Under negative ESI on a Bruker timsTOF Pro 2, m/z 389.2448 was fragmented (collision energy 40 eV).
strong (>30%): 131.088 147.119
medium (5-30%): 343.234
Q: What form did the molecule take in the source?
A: [M+HCOO]-
Q: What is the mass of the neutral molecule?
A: 344.2464
Q: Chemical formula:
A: C21H32N2O2
Q: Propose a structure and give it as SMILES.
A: CCC(C)C(C(=O)NC1CCN(C(=O)C(C)C)CC1)c1ccccc1
